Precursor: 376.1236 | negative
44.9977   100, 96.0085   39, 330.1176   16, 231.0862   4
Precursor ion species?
[M+HCOO]-
Composition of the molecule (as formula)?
C13H16F3N5O2
Instrument:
Orbitrap ID-X
CE:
NCE 15
